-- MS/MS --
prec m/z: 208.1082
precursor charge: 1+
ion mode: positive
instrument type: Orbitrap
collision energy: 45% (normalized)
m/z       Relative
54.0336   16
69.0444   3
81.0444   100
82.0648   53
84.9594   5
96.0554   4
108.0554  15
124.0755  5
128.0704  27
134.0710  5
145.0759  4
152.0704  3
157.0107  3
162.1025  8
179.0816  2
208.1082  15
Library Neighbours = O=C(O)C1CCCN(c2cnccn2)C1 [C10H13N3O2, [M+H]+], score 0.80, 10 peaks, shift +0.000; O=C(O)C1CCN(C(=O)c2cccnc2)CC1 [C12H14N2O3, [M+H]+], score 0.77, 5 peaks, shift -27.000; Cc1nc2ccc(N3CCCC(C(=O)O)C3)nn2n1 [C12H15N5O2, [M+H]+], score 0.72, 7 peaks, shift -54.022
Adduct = [M+H]+
Formula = C10H13N3O2
Rdbe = 6
Smiles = C1CC(C(=O)O)CCN1c1cnccn1
